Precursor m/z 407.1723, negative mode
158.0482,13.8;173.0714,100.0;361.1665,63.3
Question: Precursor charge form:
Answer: [M+HCOO]-
Question: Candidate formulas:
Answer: C21H22N4O2 (-0.5 ppm), C18H31FO2S2 (-2.4 ppm), C14H28F2O8 (-3.1 ppm), C18H23FN4O3 (-3.6 ppm), C10H24F2N6O6 (+4.3 ppm); 32 CHNOPSFCl formulas within 5 ppm
Question: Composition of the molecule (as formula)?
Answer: C21H22N4O2
Question: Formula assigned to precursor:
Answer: C22H23N4O4-
Question: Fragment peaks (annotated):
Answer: 361.1665 C21H21N4O2-, 173.0714 C10H9N2O-, 158.0482 C9H6N2O-
Question: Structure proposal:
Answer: Cn1c(=O)ccc2ccc(NC(=O)NCCN3CCc4ccccc43)cc21
Question: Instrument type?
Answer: Orbitrap ID-X
Question: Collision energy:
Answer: stepped or merged NCE 15/20/60
